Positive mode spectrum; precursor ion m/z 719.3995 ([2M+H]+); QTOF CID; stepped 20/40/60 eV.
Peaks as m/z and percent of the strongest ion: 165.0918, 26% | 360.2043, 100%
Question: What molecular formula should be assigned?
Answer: C18H25N5O3
Question: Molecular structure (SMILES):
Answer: COc1cc(C)c(CN(C)C(=O)C2Cn3c(C)nnc3CN2)cc1OC
Question: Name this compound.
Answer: N-[(4,5-dimethoxy-2-methylphenyl)methyl]-N,3-dimethyl-5H,6H,7H,8H-[1,2,4]triazolo[4,3-a]pyrazine-6-carboxamide
